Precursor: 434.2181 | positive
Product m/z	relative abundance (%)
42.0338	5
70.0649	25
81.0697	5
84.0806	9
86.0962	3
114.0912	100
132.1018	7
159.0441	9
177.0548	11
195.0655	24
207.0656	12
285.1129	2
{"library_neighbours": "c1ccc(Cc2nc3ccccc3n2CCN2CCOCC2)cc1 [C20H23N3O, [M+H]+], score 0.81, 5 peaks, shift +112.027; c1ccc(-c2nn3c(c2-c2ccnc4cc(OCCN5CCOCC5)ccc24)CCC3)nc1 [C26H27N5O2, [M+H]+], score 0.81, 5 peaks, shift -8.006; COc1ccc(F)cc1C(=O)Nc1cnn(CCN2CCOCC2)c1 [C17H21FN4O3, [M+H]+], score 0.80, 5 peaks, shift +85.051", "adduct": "[M+H]+", "formula": "C23H31NO7", "name": "mycophenolate mofetil", "smiles": "N1(CCOC(=O)CCC(C)=CCc2c(O)c3c(c(C)c2OC)COC3=O)CCOCC1", "instrument": "Orbitrap ID-X", "collision_energy": "NCE 60%"}
